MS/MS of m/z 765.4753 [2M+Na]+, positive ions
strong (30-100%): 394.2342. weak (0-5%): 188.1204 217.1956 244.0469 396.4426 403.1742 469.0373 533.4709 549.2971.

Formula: C19H29N7O. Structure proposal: C1CN(C(=O)C(C(C)C)N2CCCCC2)CCN1c1cncc2ncnn12. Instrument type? Bruker timsTOF Pro 2. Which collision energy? 20 eV. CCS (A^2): 282.9.
